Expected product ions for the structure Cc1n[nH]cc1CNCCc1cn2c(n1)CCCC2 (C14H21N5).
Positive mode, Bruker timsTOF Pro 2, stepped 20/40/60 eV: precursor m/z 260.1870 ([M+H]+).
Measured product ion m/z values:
strong [> 30 %] | 95.0609 149.1078 166.1343
medium [5–30 %] | 107.0609 108.0686 137.1078 260.1878
